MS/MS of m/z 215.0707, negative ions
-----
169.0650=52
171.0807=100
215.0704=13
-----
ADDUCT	[M-H]-
NEUTRAL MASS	216.0786
FORMULA	C13H12O3
PRECURSOR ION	C13H11O3-
FRAGMENTS	171.0807 C12H11O-; 169.0650 C12H9O-
RDBE	8
SMILES	CC(O)(C(=O)O)c1cccc2ccccc12
INSTRUMENT	Orbitrap ID-X
COLLISION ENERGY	15% (normalized)
